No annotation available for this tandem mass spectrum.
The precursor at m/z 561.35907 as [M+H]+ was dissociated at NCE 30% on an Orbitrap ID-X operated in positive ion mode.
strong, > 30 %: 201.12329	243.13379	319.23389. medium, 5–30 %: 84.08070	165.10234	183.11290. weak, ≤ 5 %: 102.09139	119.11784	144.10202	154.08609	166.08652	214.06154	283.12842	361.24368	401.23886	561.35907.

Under [M+H]+, neutral M equals 561.35907 - 1.0073 = 560.3518 Da.
Even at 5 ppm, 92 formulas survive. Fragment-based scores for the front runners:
C26H49FN6O4S -0.4 ppm, 99%
C29H48N6O3S +1.7 ppm, 99%
C25H48N6O8 -2.8 ppm, 99%
Rather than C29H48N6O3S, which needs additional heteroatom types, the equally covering C25H48N6O8 is selected (-2.8 ppm, RDBE 5).
Interpreting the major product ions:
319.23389 C14H31N4O4+, loss of C11H18N2O4
243.13379 C11H19N2O4+, loss of C14H30N4O4
201.12329 C9H17N2O3+, loss of C16H32N4O5
183.11290 C9H15N2O2+, loss of C16H34N4O6
84.08070 C5H10N+, loss of C20H39N5O8
Best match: deferoxamine (C25H48N6O8), SMILES CC(=O)N(O)CCCCCNC(=O)CCC(=O)N(O)CCCCCNC(=O)CCC(=O)N(O)CCCCCN
Predicted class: Carboxylic acid derivatives
